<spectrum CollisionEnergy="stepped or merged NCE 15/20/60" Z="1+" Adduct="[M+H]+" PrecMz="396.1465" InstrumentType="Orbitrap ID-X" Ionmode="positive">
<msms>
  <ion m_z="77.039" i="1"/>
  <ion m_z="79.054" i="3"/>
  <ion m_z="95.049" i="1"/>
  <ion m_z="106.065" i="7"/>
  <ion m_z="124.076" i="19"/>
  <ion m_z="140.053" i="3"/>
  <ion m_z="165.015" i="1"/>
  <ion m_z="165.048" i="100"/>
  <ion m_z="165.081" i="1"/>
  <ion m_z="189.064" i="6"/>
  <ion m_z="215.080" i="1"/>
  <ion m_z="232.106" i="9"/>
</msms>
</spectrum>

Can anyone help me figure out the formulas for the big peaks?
232.106 C10H13F3N3+; 189.064 C8H8F3N2+; 165.048 C8H9N2S+; 106.065 C7H8N+
Which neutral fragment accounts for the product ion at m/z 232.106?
C8H8N2S
What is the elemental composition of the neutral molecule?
C18H20F3N5S
Which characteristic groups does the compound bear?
aniline nitrogen; pyridine; piperazine; trifluoromethyl
Canonical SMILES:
Cc1cc(C)nc(NC(=S)N2CCN(c3ccc(C(F)(F)F)cn3)CC2)c1
